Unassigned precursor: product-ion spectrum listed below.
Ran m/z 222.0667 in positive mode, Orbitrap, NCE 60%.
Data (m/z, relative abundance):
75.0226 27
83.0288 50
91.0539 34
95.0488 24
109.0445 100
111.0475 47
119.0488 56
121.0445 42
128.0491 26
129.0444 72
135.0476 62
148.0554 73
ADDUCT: [M+H]+
DIAGNOSTIC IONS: 109.0445 = fluorobenzyl
FORMULA: C10H8FN3O2
GROUPS: carboxylic acid, benzene ring, aryl fluoride
SMILES: n1(-c2cc(C)cc(F)c2)cc(C(=O)O)nn1
NAME: 1-(3-fluoro-5-methylphenyl)-1H-1,2,3-triazole-4-carboxylic acid
